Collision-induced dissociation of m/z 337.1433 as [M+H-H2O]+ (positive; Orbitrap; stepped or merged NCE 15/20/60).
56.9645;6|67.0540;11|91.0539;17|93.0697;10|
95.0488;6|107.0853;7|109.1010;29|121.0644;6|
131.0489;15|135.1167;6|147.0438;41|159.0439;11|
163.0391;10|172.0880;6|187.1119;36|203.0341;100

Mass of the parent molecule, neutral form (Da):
354.1467
What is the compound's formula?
C21H22O5
Q: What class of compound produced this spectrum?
Terpene lactones
NP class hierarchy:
Shikimates and Phenylpropanoids > Coumarins
Functional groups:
alcohol, benzene ring, furan
Structure, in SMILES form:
c1(=O)ccc2c(OCC=C(C)CC(O)C=C(C)C)c3ccoc3cc2o1
Assigned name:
Notopterol
Organisms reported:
Hansenia forbesii, Hansenia weberbaueriana
